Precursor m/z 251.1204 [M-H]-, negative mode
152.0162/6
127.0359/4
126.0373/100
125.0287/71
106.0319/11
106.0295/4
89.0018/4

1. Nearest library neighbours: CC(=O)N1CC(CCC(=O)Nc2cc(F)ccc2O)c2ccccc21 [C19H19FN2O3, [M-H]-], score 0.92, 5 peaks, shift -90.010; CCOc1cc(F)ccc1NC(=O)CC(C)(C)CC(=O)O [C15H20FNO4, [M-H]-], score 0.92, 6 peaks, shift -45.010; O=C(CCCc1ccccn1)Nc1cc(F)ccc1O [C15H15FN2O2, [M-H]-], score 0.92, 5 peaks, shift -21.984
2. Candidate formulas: C13H17FN2O2 (+1.1 ppm), C6H17FN8S (-1.6 ppm), C8H18ClFN6 (+4.5 ppm), C12H22ClFO2 (-6.2 ppm); 12 CHNOPSFCl formulas within 10 ppm
3. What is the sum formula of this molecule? C13H17FN2O2
4. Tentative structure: CC(C)C(C)(O)CNc1nc2ccc(F)cc2o1
5. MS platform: Bruker timsTOF Pro 2
6. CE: 60 eV
7. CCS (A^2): 159.4
